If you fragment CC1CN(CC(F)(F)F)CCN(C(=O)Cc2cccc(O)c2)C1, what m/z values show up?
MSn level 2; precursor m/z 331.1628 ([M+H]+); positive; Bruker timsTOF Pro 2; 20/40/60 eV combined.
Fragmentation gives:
```
331.164/100 (C16H22F3N2O2+)
288.121/4 (C14H17F3NO2+)
206.118/11 (C12H16NO2+)
197.127/94 (C8H16F3N2+)
155.079/13 (C5H10F3N2+)
140.069/12 (C5H9F3N+)
126.053/19 (C4H7F3N+)
112.037/6 (C3H5F3N+)
107.049/85 (C7H7O+)
106.047/4 (C4H6F2N+)
79.055/5
77.039/14 (C6H5+)
```
CCS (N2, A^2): 170.4
